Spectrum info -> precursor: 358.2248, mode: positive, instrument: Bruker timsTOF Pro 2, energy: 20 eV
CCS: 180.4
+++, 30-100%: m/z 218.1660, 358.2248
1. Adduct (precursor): [M+H]+
2. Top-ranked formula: C19H27N5O2
3. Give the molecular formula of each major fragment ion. 218.1660 C13H20N3+
4. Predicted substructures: tertiary amine; pyridine; piperidine
5. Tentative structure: CN(C)c1cc(CN2CCCCC2c2nnc(C3CCCO3)o2)ccn1
6. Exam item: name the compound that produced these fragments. N,N-dimethyl-4-[(2-{5-[(2R)-oxolan-2-yl]-1,3,4-oxadiazol-2-yl}piperidin-1-yl)methyl]pyridin-2-amine
